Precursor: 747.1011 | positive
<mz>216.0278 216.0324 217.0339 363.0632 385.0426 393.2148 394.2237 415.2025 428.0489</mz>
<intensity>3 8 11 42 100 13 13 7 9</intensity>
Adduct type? [2M+Na]+. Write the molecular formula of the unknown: C14H13F3N2O4S. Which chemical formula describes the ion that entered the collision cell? C28H26F6N4NaO8S2+. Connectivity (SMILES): Fc1c(F)ccc(NC(=O)C(C)S(=O)(=O)Cc2cc(C)on2)c1F. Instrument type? Bruker timsTOF Pro 2. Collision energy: 40 eV. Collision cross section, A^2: 250.0.
